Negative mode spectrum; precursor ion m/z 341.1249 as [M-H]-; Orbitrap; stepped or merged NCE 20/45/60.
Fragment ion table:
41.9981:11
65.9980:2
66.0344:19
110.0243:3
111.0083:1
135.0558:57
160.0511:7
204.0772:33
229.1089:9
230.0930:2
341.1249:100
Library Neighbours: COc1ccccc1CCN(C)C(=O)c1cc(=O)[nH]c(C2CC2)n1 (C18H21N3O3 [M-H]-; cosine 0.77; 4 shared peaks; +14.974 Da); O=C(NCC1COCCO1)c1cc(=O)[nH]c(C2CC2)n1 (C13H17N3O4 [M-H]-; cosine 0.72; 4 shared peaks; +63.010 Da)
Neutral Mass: 342.1328
Formula: C17H18N4O4
Diagnostic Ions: 41.9981 = cyanate
Groups: amide; piperazine; furan; pyrimidine
Smiles: O=C(c1ccoc1)N1CCN(C(=O)c2cc(=O)[nH]c(C3CC3)n2)CC1
